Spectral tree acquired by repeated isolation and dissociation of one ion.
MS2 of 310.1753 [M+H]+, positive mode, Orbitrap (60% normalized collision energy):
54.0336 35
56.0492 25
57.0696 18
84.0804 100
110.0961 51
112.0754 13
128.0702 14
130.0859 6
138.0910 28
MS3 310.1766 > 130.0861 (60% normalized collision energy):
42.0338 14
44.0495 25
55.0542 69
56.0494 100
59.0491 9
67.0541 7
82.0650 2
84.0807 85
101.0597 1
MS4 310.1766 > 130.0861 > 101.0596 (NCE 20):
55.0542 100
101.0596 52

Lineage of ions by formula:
C15H24N3O4+ -(C9H12N2O2)-> C6H12NO2+ -(CH3N)-> C5H9O2+
1. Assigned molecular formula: C15H23N3O4
2. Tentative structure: CC(C)(C)c1coc(CNC(=O)N2CCCC(C(=O)O)C2)n1
